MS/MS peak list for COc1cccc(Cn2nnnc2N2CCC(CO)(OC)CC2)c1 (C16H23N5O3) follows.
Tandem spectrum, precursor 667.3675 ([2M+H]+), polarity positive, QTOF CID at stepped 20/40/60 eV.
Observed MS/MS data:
MZ|RelativeIntensity
121.065|1.00
161.070|0.19
177.092|0.95
